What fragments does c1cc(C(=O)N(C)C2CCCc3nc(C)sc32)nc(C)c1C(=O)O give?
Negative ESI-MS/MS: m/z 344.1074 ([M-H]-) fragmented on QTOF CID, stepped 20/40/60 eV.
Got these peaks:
peak_list = [(149.0716,100,"C8H9N2O-"),(344.1069,28,"C17H18N3O3S-"),(300.1183,13,"C16H18N3OS-"),(92.0500,6,"C6H6N-")]
Collision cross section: 202.1
